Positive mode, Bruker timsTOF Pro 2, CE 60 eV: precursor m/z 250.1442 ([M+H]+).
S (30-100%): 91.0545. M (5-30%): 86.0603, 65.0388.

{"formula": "C14H19NO3", "smiles": "C(c1ccccc1)C(C)C(=O)NCCCC(=O)O"}
